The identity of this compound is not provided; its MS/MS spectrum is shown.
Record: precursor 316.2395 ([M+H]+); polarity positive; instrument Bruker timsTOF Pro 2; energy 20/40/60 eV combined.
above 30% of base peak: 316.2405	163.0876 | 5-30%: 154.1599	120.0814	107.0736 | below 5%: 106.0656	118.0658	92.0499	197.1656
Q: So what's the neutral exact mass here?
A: 315.2311
Q: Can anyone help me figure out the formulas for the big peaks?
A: 163.0876 C9H11N2O+, 154.1599 C10H20N+, 120.0814 C8H10N+
Q: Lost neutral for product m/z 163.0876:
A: C10H19N
Q: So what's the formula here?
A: C19H29N3O
Q: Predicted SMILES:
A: Cc1ccncc1CCNC(=O)N1CCC2(CCCCC2)CC1
Q: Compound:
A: N-[2-(4-methylpyridin-3-yl)ethyl]-3-azaspiro[5.5]undecane-3-carboxamide
